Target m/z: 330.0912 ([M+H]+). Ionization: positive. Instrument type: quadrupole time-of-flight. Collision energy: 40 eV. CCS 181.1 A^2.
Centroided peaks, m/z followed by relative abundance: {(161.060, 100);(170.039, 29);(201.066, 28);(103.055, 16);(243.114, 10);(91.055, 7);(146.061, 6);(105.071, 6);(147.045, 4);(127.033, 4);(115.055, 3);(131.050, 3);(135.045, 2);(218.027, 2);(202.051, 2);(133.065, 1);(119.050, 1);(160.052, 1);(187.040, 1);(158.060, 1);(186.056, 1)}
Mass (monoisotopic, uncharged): 329.0834
Molecular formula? C16H15N3O3S
Total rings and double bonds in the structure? 11
Identify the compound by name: 6-methyl-4-oxo-N-[5-(propan-2-yl)-1,3,4-thiadiazol-2-yl]-4H-chromene-2-carboxamide
Write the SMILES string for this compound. Cc1ccc2oc(C(=O)Nc3nnc(C(C)C)s3)cc(=O)c2c1
